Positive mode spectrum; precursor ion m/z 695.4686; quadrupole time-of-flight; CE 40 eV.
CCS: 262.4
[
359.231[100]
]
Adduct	[2M+Na]+
Neutral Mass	336.2413
Formula	C19H32N2O3
Fragments	359.231 C19H32N2NaO3+
